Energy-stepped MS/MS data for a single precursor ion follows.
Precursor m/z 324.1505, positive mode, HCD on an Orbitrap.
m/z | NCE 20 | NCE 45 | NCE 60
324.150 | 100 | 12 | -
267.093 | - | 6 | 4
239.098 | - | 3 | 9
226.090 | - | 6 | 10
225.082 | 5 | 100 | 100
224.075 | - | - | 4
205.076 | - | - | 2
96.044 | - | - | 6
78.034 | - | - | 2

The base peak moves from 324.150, C19H19FN3O+, at the lowest energy to 225.082, C14H10FN2+, at the highest.
Question: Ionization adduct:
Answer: [M+H]+
Question: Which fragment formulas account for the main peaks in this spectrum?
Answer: 225.082 C14H10FN2+
Question: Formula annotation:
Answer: C19H18FN3O
Question: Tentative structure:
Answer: O=C(CCc1c(-c2ccc(F)cc2)nc2ccccn12)NC1CC1
